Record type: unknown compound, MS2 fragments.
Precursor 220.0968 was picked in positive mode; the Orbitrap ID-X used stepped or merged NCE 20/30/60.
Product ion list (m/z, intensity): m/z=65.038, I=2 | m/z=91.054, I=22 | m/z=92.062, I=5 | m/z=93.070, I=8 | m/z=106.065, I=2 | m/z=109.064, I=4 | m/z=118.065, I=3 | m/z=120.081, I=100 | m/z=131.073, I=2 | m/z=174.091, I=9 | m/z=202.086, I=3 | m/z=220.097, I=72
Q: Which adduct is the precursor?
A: [M+H]+
Q: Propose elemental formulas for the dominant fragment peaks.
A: 174.091 C11H12NO+; 120.081 C8H10N+; 93.070 C7H9+; 92.062 C7H8+; 91.054 C7H7+
Q: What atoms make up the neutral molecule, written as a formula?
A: C12H13NO3
Q: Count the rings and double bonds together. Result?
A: 7
Q: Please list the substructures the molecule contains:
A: carboxylic acid; lactam; benzene ring
Q: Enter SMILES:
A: Cc1cccc(N2CC(C(=O)O)CC2=O)c1
